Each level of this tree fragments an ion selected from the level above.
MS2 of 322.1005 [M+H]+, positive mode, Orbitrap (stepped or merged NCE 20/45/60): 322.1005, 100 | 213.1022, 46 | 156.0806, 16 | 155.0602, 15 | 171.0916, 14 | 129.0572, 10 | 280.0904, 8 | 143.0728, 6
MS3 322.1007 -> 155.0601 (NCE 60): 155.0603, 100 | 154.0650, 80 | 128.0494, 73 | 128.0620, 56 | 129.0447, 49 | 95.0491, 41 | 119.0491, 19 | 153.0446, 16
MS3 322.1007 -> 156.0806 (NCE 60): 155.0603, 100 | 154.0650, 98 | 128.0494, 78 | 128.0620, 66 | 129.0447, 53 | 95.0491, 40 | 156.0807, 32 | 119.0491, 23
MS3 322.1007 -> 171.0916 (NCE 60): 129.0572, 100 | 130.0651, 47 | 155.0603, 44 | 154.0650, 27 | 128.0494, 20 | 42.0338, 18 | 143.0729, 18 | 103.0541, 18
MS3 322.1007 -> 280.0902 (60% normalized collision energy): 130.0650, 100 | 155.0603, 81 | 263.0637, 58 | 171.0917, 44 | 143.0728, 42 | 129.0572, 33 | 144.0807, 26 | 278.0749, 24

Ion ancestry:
C18H16N3OS+ -(C8H9NOS)-> C10H7N2+
C18H16N3OS+ -(C7H6N2OS)-> C11H10N+
C18H16N3OS+ -(C7H5NOS)-> C11H11N2+
C18H16N3OS+ -(C2H2O)-> C16H14N3S+
- Write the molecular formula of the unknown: C18H15N3OS
- Annotation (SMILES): CC(=O)N1N=C(c2cccs2)CC1c1ccc2ncccc2c1
